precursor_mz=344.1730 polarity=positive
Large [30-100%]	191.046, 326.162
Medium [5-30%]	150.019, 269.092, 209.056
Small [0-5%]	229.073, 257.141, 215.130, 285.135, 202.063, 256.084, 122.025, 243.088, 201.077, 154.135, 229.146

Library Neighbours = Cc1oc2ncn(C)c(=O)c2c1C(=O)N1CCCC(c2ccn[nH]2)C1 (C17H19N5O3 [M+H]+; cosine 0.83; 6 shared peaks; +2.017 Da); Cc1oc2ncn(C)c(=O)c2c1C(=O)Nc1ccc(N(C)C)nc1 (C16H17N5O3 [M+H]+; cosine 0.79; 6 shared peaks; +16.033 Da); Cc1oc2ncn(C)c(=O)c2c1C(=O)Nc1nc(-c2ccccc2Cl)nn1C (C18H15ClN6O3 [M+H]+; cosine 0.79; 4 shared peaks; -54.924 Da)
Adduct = [M+H]+
Neutral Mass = 343.1644
Formula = C17H21N5O3
Fragments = 326.162 C17H20N5O2+, 191.046 C9H7N2O3+
Groups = amide, furan, pyrazole, pyrimidine
Smiles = Cc1oc2ncn(C)c(=O)c2c1C(=O)Nc1cc(CC(C)(C)C)n[nH]1
Instrument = Bruker timsTOF Pro 2
Collision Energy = 40 eV
